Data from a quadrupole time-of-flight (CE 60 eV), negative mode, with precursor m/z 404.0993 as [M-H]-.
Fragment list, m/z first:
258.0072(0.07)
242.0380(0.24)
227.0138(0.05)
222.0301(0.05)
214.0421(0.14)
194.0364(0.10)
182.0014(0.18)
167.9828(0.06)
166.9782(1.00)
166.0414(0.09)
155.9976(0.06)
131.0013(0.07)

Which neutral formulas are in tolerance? C17H19ClF3N3O3 (-0.3 ppm), C15H30Cl2NO3PS (+1.2 ppm), C8H20F5N7O2S2 (+6.3 ppm); 173 CHNOPSFCl formulas within 10 ppm. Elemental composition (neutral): C17H19ClF3N3O3. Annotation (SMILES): COc1cc(C(=O)NC(c2cnn(C)c2)C(F)(F)F)cc(Cl)c1OC(C)C.
